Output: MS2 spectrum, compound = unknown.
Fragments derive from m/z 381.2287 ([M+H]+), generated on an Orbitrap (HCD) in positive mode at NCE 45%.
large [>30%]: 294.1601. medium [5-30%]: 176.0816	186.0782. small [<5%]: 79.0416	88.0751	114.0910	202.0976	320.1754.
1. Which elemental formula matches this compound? C22H28N4O2
2. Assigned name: 2-[4-(2-hydroxyethyl)piperazin-1-yl]-4-methyl-7-(3-methylphenyl)-7,8-dihydroquinazolin-5(6H)-one
3. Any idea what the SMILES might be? Cc1cccc(C2CC(=O)c3c(C)nc(N4CCN(CCO)CC4)nc3C2)c1
